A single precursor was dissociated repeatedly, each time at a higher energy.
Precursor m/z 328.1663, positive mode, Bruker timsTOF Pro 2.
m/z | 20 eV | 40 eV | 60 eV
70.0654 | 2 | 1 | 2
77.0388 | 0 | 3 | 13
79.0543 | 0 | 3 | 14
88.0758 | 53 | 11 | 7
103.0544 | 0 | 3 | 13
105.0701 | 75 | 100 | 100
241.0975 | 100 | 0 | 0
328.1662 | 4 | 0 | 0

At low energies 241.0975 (C14H13N2O2+) dominates the spectrum; 105.0701 (C8H9+) does so at high energies.
{"adduct": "[M+H]+", "fragments": "241.0975 C14H13N2O2+; 105.0701 C8H9+; 103.0544 C8H7+; 88.0758 C4H10NO+; 79.0543 C6H7+; 77.0388 C6H5+", "formula": "C18H21N3O3", "smiles": "Cc1ccc(Cn2cccc(NC(=O)N3CCC(O)C3)c2=O)cc1"}
